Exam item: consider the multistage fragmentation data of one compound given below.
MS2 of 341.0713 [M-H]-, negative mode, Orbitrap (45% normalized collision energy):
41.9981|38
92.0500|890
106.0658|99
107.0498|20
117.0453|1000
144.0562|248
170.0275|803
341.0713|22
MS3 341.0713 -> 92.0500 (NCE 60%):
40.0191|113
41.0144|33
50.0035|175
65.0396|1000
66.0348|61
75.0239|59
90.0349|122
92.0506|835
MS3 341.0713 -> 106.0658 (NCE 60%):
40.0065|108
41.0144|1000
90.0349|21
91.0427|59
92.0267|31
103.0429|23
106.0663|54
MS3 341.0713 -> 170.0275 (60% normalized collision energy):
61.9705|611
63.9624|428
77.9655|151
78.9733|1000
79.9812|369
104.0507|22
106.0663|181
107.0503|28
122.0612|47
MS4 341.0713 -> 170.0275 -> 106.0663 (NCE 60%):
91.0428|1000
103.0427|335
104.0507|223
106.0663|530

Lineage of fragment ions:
C16H13N4O3S- -(C9H5N3O)-> C7H8NO2S-
{"formula": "C16H14N4O3S", "smiles": "Cc1ccc(S(=O)(=O)NC(=O)c2cnn(-c3ccccc3)n2)cc1"}
